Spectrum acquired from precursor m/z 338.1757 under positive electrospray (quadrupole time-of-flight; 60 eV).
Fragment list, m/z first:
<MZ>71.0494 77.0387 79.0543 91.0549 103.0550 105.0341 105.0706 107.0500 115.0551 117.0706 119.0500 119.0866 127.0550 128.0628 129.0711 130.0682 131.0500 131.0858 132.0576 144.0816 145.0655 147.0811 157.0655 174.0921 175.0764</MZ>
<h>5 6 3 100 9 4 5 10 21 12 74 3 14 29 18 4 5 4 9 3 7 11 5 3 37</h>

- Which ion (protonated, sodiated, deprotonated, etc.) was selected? [M+H]+
- what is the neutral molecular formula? C21H23NO3
- Hydrogen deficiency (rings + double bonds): 11
- Translate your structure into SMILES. O=C(c1cccc(C2CCOC2)c1)N1CCOCC1c1ccccc1
